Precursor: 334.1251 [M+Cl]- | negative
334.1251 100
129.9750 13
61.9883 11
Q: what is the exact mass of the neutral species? 299.1555. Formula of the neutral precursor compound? C15H25NO3S. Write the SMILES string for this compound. CCC(NC(=O)CC1C=CS(=O)(=O)C1)C1CCCCC1. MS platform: Orbitrap ID-X. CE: NCE 15/20/60 merged.
